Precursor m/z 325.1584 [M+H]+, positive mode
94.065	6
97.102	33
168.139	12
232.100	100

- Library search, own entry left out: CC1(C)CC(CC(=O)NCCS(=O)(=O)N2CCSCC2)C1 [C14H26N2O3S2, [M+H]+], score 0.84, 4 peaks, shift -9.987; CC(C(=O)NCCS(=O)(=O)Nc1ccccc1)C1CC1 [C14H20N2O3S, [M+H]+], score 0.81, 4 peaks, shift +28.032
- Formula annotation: C16H24N2O3S
- What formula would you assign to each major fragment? 232.100 C10H18NO3S+, 168.139 C10H18NO+, 97.102 C7H13+, 94.065 C6H8N+
- To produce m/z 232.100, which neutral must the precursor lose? C6H7N
- Annotation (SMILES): CC1CCCC(C(=O)NCCS(=O)(=O)Nc2ccccc2)C1
- MS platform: Bruker timsTOF Pro 2
- CE: 20/40/60 eV combined
- CCS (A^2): 193.5
